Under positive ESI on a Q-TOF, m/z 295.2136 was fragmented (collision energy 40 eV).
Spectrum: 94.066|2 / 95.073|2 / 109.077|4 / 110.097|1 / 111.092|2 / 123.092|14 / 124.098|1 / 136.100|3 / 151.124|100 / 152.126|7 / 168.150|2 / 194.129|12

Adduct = [M+H]+
Formula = C15H26N4O2
Smiles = Cc1nn(C)c(C)c1CC(C)NC(=O)NC1CCCOC1
